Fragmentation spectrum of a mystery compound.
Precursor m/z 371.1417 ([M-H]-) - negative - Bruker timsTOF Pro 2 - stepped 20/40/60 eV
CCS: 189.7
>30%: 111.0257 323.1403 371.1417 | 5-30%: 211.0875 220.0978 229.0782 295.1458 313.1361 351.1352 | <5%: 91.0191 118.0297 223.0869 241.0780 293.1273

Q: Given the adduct [M-H]-, what is the neutral mass? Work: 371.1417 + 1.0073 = 372.1490 Da.
Mass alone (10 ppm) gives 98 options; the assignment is C20H21FN2O4, error +1.2 ppm, RDBE 11.
Reading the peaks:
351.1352 C20H19N2O4-, loss of hydrogen fluoride (FH)
323.1403 C19H19N2O3-, loss of CHFO
313.1361 C18H18FN2O2-, loss of C2H2O2
295.1458 C18H19N2O2-, loss of C2HFO2
211.0875 C13H11N2O-, loss of C7H9FO3
111.0257 C6H4FO-, loss of C14H16N2O3
91.0191 C6H3O-, loss of C14H17FN2O3
Observed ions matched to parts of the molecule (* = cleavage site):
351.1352 *c1ccccc1OCC(=O)Nc1cccc(C(=O)N2CCC(O)CC2)c1
111.0257 *Oc1ccccc1F
91.0191 *Oc1ccccc1*
Final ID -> O=C(COc1ccccc1F)Nc1cccc(C(=O)N2CCC(O)CC2)c1 | C20H21FN2O4
